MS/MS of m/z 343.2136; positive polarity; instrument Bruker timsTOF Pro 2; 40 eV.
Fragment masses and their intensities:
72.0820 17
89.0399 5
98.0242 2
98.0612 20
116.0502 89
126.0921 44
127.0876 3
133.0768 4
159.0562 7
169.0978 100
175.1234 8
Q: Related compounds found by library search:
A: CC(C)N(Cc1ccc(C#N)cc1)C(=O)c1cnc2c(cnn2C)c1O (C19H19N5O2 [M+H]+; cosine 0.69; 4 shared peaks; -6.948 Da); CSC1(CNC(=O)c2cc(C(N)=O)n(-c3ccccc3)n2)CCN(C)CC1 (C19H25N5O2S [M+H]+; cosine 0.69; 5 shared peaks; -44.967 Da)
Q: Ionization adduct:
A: [M+H]+
Q: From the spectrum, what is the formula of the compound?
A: C19H26N4O2
Q: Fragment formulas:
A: 175.1234 C11H15N2+, 169.0978 C8H13N2O2+, 159.0562 C9H7N2O+, 126.0921 C7H12NO+, 116.0502 C8H6N+, 98.0612 C5H8NO+, 89.0399 C7H5+, 72.0820 C4H10N+
Q: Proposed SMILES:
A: CC(C)N(Cc1ccc(C#N)cc1)C(=O)NCCC(=O)N1CCCC1
